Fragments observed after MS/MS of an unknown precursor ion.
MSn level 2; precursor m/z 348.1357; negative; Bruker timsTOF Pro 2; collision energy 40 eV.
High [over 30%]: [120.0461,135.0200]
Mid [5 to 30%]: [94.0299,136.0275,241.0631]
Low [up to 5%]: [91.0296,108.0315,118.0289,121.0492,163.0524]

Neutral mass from [M-H]-: 348.1357 + 1.0073 = 349.1430 Da.
Searched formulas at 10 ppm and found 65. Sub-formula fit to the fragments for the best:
C20H19N3O3 +1.0 ppm, 100%
C10H17F2N9O3 +2.1 ppm, 100%
C17H20FN3O4 -2.3 ppm, 100%
Tied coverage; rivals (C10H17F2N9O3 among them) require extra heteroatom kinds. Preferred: C20H19N3O3, +1.0 ppm, RDBE 13.
Fragment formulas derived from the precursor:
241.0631 C13H9N2O3-, loss of C7H9N
136.0275 C6H4N2O2-, loss of C14H14NO
135.0200 C6H3N2O2-, loss of C14H15NO
94.0299 C5H4NO-, loss of C15H14N2O2
This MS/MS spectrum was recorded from CC(NC(=O)c1ccc(O)nc1)c1ccc(OCc2cccnc2)cc1, which has the formula C20H19N3O3.
Stereo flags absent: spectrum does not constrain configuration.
